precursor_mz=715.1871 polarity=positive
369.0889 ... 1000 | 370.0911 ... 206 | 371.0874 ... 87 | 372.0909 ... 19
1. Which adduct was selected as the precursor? [2M+Na]+
2. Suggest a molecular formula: C17H18N2O4S
3. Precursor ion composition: C34H36N4NaO8S2+
4. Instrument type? Bruker timsTOF Pro 2
5. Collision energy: 40 eV
6. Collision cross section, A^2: 259.2
